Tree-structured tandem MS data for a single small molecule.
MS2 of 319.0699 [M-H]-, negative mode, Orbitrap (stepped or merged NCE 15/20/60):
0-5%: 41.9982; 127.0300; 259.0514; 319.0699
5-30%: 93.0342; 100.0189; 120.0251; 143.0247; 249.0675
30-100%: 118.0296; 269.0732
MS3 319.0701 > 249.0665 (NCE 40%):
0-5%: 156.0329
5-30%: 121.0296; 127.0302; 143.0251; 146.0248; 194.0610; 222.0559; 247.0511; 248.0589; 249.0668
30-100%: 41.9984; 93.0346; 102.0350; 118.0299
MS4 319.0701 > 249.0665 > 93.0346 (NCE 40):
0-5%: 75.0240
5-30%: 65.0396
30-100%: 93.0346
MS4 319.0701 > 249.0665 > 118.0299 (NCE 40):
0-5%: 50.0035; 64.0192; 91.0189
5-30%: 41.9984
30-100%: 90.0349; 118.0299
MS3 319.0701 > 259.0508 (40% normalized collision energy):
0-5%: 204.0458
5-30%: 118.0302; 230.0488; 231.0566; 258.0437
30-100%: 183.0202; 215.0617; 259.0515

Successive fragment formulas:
C16H10F3N2O2- -(CHF3)-> C15H9N2O2- -(C9H4N2O)-> C6H5O-
C16H10F3N2O2- -(CHF3)-> C15H9N2O2- -(C8H5NO)-> C7H4NO-
C16H10F3N2O2- -(F3H3)-> C16H7N2O2-
FORMULA: C16H11F3N2O2
SMILES: N#Cc1ccc(CNC(=O)c2ccccc2OC(F)F)c(F)c1
